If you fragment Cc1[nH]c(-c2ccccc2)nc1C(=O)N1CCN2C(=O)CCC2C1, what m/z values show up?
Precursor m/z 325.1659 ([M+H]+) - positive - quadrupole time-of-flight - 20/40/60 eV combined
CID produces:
strong (>30%): 185.0717 [C11H9N2O+] 325.1666 [C18H21N4O2+]
medium (5-30%): 116.0496 130.0654 144.0448
weak (<5%): 103.0542 104.0495 [C7H6N+] 157.0762 [C10H9N2+]
Collision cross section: 174.8
